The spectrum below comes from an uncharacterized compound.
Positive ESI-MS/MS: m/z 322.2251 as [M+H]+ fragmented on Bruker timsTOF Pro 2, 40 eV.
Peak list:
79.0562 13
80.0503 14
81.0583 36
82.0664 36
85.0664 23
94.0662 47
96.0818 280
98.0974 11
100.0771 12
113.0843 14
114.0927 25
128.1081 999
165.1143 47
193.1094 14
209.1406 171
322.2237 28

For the [M+H]+ case the neutral comes to 322.2251 - 1.0073 = 321.2178 Da.
Neutral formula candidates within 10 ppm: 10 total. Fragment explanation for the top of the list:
C13H28FN5O3 +0.6 ppm, 100%
C14H32N3O3P -0.9 ppm, 96%
C16H27N5O2 +4.2 ppm, 100%
C13H31N5O2S -6.3 ppm, 83%
Fragment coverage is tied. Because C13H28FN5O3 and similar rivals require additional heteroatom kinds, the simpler C16H27N5O2 is chosen (+4.2 ppm; RDBE 6).
Product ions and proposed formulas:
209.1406 C10H17N4O+, loss of C6H11NO
165.1143 C8H13N4+, loss of C8H15NO2
128.1081 C7H14NO+, loss of C9H14N4O
96.0818 C6H10N+, loss of C10H18N4O2
94.0662 C6H8N+, loss of C10H20N4O2
Fragment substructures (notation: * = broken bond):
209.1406 *CN(C)c1ccnc(N2CCOCC2)n1
128.1081 *CC1CC(OC)CN1C
96.0818 *CC1CC(*)CN1C
94.0662 *CC1CC(*)CN1C
Correct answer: COC1CC(CN(C)c2ccnc(N3CCOCC3)n2)N(C)C1 with formula C16H27N5O2
